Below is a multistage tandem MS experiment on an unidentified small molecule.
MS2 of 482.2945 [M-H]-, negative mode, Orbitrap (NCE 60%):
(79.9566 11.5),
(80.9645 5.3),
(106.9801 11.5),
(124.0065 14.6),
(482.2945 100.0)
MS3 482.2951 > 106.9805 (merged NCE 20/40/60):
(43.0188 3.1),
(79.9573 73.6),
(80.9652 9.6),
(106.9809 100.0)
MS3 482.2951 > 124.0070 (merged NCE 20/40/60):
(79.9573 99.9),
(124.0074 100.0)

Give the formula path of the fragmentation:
C26H44NO5S- -(C24H41NO2)-> C2H3O3S-
C26H44NO5S- -(C24H38O2)-> C2H6NO3S-
{"formula": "C26H45NO5S", "class": "Lipids and lipid-like molecules / Steroids and steroid derivatives", "name": "Taurolithocholic acid", "smiles": "CC(CCC(=O)NCCS(=O)(=O)O)C1CCC2C3CCC4CC(O)CCC4(C)C3CCC12C", "main_genus": "Homo"}
